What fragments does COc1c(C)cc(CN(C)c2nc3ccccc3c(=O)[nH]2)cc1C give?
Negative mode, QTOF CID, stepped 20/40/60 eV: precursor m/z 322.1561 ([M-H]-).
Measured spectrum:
strong (>30%): 148.077 292.110 322.157
medium (5-30%): 121.066 173.072 277.099 307.134
weak (<5%): 146.061 170.036 262.075
